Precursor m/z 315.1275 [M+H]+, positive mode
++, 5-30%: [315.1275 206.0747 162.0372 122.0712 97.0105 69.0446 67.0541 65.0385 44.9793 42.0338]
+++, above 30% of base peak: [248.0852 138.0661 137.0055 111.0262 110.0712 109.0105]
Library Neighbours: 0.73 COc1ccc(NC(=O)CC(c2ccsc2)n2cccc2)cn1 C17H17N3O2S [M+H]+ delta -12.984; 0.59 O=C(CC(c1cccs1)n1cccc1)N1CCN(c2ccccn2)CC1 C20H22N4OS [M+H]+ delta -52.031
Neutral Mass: 314.1201
Formula: C16H18N4OS
Smiles: c1(C(CC(=O)Nc2c(C)n[nH]c2C)n2cccc2)ccsc1
Name: EiM08-39301
Instrument: Orbitrap ID-X, MSn scans merged into one pseudo-MS2
Collision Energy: NCE 15/20/40/60 merged
